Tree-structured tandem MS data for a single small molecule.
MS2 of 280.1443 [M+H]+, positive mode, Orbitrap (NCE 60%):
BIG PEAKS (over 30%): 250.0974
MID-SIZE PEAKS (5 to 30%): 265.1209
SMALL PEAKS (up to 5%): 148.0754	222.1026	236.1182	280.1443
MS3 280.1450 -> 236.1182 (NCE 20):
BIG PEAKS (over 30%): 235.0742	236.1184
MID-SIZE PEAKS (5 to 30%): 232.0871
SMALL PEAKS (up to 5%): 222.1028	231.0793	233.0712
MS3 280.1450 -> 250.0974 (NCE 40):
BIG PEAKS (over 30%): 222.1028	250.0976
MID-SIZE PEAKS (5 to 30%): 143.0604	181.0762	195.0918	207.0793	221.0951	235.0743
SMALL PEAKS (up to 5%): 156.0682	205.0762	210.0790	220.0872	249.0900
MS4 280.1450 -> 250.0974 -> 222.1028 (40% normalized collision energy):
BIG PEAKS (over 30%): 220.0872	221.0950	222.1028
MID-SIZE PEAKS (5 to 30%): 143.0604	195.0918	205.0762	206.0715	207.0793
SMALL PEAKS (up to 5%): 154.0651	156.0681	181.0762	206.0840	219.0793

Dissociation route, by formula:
C17H18N3O+ -(C2H4O)-> C15H14N3+
C17H18N3O+ -(C2H6)-> C15H12N3O+ -(CO)-> C14H12N3+
Formula	C17H17N3O
Class	Organic nitrogen compounds > Organonitrogen compounds > Amines
Smiles	COc1ccc(N(C)c2nc(C)nc3ccccc23)cc1
Name	Verubulin
